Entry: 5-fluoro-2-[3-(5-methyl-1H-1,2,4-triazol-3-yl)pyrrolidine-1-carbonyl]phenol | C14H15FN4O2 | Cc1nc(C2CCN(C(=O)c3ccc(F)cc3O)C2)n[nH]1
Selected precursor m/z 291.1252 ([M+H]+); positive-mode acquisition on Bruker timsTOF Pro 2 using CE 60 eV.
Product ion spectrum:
over 30% at m/z 83.030, 111.025, 124.088, 139.020.
5 to 30% at m/z 84.057, 96.056, 151.099, 153.114.
Collision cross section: 165.2
